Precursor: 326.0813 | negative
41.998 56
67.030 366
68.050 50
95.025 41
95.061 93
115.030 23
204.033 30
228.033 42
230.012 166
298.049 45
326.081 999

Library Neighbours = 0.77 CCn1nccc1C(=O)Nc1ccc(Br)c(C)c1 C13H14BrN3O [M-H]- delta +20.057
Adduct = [M-H]-
Candidate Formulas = C11H19F2N3O2S2 (-0.3 ppm), C16H14ClN5O (-0.3 ppm), C8H16Cl2FN9 (-1.2 ppm), C11H11F2N7O3 (-1.7 ppm), C8H17F4N3O4S (+3.0 ppm); 32 CHNOPSFCl formulas within 5 ppm
Formula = C16H14ClN5O
Fragments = 298.049 C14H9ClN5O-, 230.012 C11H5ClN3O-, 95.061 C5H7N2-, 67.030 C3H3N2-, 41.998 CNO-
Neutral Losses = C2H4 (ethylene) to 298.049
Groups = amide; benzene ring; pyrazole; pyrimidine; aryl chloride
Smiles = CCn1ccc(C(=O)Nc2cnc(-c3cccc(Cl)c3)nc2)n1
Instrument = Orbitrap ID-X
Collision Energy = NCE 20/45/60 merged
